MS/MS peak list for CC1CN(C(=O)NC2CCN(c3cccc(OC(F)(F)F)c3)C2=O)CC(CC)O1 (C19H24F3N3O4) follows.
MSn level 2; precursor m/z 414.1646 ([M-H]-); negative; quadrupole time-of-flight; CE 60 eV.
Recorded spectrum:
strong (>30%): 84.9908
medium (5-30%): 82.0293 128.1077 176.0309 176.0341 229.0607
